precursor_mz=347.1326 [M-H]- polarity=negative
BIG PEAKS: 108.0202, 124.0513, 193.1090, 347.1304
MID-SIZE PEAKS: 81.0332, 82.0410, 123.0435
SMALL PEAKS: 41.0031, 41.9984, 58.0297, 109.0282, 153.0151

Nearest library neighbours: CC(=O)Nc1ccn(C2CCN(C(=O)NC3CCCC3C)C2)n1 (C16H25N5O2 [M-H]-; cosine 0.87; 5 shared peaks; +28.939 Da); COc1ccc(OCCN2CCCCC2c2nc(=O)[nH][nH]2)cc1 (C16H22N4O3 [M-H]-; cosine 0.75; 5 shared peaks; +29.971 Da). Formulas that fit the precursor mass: C17H18F2N4O2 (+0.3 ppm), C13H23F3O7 (+0.8 ppm), C10H18F2N10S (-1.7 ppm); 38 CHNOPSFCl formulas within 5 ppm. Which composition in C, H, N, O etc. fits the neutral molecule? C17H18F2N4O2. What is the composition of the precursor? C17H17F2N4O2-. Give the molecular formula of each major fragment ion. 193.1090 C9H13N4O-; 124.0513 C5H6N3O-; 123.0435 C5H5N3O-; 108.0202 C4H2N3O-; 82.0410 C3H4N3-. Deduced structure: CC(=O)Nc1cnn(C2CCN(C(=O)Cc3ccc(F)cc3F)C2)c1. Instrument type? Orbitrap ID-X, MSn scans merged into one pseudo-MS2. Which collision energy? NCE 20/30/40/60 merged.
